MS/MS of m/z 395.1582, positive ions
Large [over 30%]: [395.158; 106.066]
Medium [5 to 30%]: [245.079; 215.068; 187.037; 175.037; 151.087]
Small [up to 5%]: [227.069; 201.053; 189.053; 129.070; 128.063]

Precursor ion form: [M+H]+
Elemental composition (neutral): C20H21F3N2O3
Report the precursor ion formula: C20H22F3N2O3+
Output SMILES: N(C(=O)CCc1ccncc1)C1(c2cccc(OC(F)(F)F)c2)CCOCC1
Identified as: 3-(pyridin-4-yl)-N-{4-[3-(trifluoromethoxy)phenyl]oxan-4-yl}propanamide
Instrument: Bruker timsTOF Pro 2
Which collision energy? stepped 20/40/60 eV
Collision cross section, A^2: 185.1
